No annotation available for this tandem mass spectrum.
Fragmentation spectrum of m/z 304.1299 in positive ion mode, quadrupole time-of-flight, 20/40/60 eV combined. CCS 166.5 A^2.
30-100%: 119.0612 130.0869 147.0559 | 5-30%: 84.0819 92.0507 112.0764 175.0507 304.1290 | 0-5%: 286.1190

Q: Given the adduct [M+H]+, what is the neutral mass? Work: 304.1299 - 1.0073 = 303.1226 Da.
36 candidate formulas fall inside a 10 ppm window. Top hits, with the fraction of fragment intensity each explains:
C15H17N3O4 +2.4 ppm, 100%
C13H19F2N3OS +3.1 ppm, 78%
C9H18N7O3P +5.8 ppm, 94%
C13H14FN7O -5.8 ppm, 82%
C10H15F2N7O2 -9.6 ppm, 92%
Most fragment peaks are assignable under C15H17N3O4, so it is kept (+2.4 ppm, RDBE 9).
With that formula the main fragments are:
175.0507 C9H7N2O2+, loss of C6H11NO2
147.0559 C8H7N2O+, loss of C7H11NO3
130.0869 C6H12NO2+, loss of C9H6N2O2
119.0612 C7H7N2+, loss of C8H11NO4
112.0764 C6H10NO+, loss of C9H8N2O3
Pieces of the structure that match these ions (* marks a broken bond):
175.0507 *C(=O)Cn1c(=O)[nH]c2ccccc21
147.0559 *Cn1c(=O)[nH]c2ccccc21
130.0869 *N1CCCC(C(=O)O)C1
Result: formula C15H17N3O4, SMILES O=C(O)C1CCCN(C(=O)Cn2c(=O)[nH]c3ccccc32)C1
Remember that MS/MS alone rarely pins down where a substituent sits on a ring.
